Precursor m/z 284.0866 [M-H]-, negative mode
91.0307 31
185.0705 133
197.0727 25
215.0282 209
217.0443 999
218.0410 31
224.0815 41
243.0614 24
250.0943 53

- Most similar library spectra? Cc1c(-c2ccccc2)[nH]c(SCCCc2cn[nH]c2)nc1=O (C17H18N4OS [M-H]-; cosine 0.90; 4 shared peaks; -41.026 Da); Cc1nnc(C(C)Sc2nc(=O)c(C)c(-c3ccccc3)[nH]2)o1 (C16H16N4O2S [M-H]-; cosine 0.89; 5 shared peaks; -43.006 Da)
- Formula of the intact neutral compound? C15H15N3OS
- Can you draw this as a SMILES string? Cc1c(-c2ccccc2)[nH]c(SCCCC#N)nc1=O
- Instrument: Bruker timsTOF Pro 2
- Collision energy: 40 eV
- Collision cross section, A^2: 171.5
